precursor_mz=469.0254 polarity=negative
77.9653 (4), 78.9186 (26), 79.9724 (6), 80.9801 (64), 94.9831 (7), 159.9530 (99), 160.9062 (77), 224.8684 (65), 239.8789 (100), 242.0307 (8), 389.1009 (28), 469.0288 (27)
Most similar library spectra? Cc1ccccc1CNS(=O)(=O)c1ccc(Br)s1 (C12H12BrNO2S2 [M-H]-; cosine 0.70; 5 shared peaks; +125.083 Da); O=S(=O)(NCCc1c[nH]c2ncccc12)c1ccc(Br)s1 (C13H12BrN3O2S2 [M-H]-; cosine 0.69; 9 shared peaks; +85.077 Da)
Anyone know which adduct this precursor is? [M-H]-
Which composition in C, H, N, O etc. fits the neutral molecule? C19H23BrN2O3S2
Which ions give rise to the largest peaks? 389.1009 C19H21N2O3S2-; 242.0307 C10H12NO2S2-; 239.8789 C4H3BrNO2S2-; 224.8684 C4H2BrO2S2-; 160.9062 C4H2BrS-; 159.9530 C4H2NO2S2-; 80.9801 C4HS-; 78.9186 Br-
Class-specific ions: 78.9186 = bromide
SMILES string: Cc1ccccc1CNC(=O)C1(C)CCN(S(=O)(=O)c2ccc(Br)s2)CC1
Q: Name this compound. 1-[(5-BROMOTHIOPHEN-2-YL)SULFONYL]-4-METHYL-N-[(2-METHYLPHENYL)METHYL]PIPERIDINE-4-CARBOXAMIDE
Instrument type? Orbitrap ID-X
Collision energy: stepped or merged NCE 20/45/60
